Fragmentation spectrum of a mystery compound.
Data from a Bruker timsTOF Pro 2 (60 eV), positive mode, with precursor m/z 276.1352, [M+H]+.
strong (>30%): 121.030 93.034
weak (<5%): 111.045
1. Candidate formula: C14H17N3O3
2. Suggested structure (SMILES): CCc1nonc1NC(=O)c1ccc(OC(C)C)cc1
